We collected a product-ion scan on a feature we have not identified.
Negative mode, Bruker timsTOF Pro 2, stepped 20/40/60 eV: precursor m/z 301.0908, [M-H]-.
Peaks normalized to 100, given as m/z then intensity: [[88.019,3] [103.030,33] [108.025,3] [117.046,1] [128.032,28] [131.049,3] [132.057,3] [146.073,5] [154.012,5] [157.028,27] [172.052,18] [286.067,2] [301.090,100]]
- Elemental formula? C15H12F2N4O
- Give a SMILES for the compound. CN(CC(=O)Nc1cc(F)cc(F)c1)c1ccc(C#N)nc1
